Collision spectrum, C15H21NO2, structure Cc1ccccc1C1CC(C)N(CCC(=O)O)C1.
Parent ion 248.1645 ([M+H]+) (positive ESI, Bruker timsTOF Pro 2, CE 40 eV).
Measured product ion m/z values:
peakList:
- {peak_mz: 91.055, i: 21, ion: "C7H7+"}
- {peak_mz: 98.061, i: 38, ion: "C5H8NO+"}
- {peak_mz: 105.070, i: 100, ion: "C8H9+"}
- {peak_mz: 116.069, i: 25, ion: "C5H10NO2+"}
- {peak_mz: 117.070, i: 38, ion: "C9H9+"}
- {peak_mz: 119.086, i: 32, ion: "C9H11+"}
- {peak_mz: 129.070, i: 30, ion: "C10H9+"}
- {peak_mz: 144.091, i: 37}
- {peak_mz: 146.097, i: 51, ion: "C10H12N+"}
- {peak_mz: 159.117, i: 58, ion: "C12H15+"}
- {peak_mz: 188.144, i: 41, ion: "C13H18N+"}
Collision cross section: 159.4
